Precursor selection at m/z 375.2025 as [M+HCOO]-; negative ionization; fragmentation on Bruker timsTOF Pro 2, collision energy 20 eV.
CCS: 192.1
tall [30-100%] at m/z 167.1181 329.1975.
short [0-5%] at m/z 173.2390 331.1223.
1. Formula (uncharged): C18H26N4O2
2. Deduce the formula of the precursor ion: C19H27N4O4-
3. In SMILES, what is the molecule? C(Cc1ccc(C)nc1)NC(=O)N1CCCN(C(=O)C2CC2)CC1
4. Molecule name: 4-cyclopropanecarbonyl-N-[2-(6-methylpyridin-3-yl)ethyl]-1,4-diazepane-1-carboxamide
